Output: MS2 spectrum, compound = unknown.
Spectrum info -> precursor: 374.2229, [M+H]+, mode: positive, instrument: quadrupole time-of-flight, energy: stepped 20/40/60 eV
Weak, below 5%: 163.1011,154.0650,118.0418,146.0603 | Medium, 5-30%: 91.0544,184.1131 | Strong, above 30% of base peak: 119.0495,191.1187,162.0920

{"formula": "C24H27N3O", "smiles": "c1(C2=CCN(Cc3cccc(C(=O)N(C)C)c3)CC2)c(C)[nH]c2ccccc12"}
